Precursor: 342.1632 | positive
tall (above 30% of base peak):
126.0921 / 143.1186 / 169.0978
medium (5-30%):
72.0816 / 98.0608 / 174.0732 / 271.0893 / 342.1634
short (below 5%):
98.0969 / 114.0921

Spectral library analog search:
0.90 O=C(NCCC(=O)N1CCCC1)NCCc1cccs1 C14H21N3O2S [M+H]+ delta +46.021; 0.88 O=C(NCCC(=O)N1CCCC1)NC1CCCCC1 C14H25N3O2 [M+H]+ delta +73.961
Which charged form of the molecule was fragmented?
[M+H]+
What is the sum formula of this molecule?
C16H21F2N3O3
Assign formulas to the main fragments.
174.0732 C8H10F2NO+; 143.1186 C7H15N2O+; 126.0921 C7H12NO+
Structure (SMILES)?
O=C(NCCOc1ccc(F)cc1F)NCCC(=O)N1CCCC1
Which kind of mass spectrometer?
Bruker timsTOF Pro 2
Which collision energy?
20/40/60 eV combined
Collision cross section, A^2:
177.6
